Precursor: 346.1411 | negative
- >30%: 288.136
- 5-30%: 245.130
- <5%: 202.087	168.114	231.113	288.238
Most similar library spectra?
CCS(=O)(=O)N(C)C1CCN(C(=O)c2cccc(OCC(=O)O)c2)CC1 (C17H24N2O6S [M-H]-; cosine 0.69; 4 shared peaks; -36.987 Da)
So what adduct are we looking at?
[M-H]-
Which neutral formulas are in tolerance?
C13H17F4N7 (+0.6 ppm), C17H21N3O5 (+0.7 ppm), C13H22F5N3S (+8.4 ppm); 61 CHNOPSFCl formulas within 10 ppm
Determine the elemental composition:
C17H21N3O5
Annotated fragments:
288.136 C15H18N3O3-, 245.130 C14H17N2O2-, 202.087 C12H12NO2-
Which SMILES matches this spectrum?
O=C(O)COc1ccc(C(=O)N2CCCC(N3CCNC3=O)C2)cc1
Which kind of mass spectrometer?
Bruker timsTOF Pro 2
Collision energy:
40 eV
CCS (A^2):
176.6
